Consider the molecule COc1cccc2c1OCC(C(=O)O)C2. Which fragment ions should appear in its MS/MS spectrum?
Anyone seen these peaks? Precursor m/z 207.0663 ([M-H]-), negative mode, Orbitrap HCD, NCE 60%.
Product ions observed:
133.0289 100
147.0445 45
148.0523 84
